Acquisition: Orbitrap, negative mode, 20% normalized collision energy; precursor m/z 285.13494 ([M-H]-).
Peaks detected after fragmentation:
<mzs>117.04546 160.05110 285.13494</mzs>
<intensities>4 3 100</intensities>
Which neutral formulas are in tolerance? C10H19ClN8 (+0.3 ppm), C10H18F4N4O (+1.9 ppm), C15H18N4O2 (-2.7 ppm); 11 CHNOPSFCl formulas within 5 ppm. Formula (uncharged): C15H18N4O2. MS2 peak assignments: 117.04546 C7H5N2-. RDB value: 9. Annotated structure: CNC(=O)C1CCCC1NC(=O)c1ccc2[nH]ccc2n1.
